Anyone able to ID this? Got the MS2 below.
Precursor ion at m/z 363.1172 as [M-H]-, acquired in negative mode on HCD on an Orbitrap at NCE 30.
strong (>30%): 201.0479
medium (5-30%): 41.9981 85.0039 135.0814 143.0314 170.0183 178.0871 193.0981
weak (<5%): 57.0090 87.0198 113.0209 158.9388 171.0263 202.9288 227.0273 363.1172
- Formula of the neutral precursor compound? C18H18F2N2O4
- What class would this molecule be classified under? Phenylacetamides
- Notes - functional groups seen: amide; phenol; alcohol; benzene ring; aryl fluoride
- Top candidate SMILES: CCc1c(C(=O)NNC(=O)C(O)c2cc(F)cc(F)c2)ccc(O)c1C
